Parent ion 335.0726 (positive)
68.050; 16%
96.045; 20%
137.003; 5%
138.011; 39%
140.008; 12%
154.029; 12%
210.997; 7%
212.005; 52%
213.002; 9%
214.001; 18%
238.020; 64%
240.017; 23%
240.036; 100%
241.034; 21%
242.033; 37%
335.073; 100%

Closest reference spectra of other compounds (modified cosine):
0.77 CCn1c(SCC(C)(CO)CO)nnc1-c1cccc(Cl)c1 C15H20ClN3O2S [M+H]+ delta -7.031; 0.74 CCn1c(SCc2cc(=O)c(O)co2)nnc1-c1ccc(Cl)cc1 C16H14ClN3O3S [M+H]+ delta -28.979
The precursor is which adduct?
[M+H]+
Formula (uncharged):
C15H15ClN4OS
Exercise: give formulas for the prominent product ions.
240.036 C10H11ClN3S+, 238.020 C10H9ClN3S+, 212.005 C8H7ClN3S+
Any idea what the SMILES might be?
CCn1c(SCc2conc2C)nnc1-c1cccc(Cl)c1
Substance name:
3-(3-chlorophenyl)-4-ethyl-5-{[(3-methyl-1,2-oxazol-4-yl)methyl]sulfanyl}-4H-1,2,4-triazole
Instrument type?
Bruker timsTOF Pro 2
Collision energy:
stepped 20/40/60 eV
CCS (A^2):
178.2
